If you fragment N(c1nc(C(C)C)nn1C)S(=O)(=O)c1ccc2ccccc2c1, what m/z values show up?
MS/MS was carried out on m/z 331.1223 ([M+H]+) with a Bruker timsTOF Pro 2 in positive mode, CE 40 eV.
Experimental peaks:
112.088; 10
125.083; 17
127.055; 21
139.099; 100
140.106; 72
175.022; 5
251.130; 2
267.161; 2
CCS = 178.1
